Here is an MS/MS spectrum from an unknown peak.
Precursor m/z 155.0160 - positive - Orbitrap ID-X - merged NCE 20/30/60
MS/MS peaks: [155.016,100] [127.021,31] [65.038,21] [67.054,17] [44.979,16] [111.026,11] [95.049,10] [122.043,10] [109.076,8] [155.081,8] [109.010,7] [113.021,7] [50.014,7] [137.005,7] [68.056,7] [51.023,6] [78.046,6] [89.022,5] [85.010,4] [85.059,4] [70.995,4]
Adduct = [M+H-H2O]+
Formula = C7H8O3S
Smiles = COCc1ccc(C(=O)O)s1
